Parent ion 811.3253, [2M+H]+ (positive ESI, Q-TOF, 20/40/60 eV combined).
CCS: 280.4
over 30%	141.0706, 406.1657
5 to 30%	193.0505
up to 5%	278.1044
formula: C24H23NO5
precursor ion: C48H47N2O10+
smiles: COc1cc(C(=O)N2CC(OCc3cccc4ccccc34)C2)cc2c1OCCO2
name: 1-(8-methoxy-2,3-dihydro-1,4-benzodioxine-6-carbonyl)-3-[(naphthalen-1-yl)methoxy]azetidine
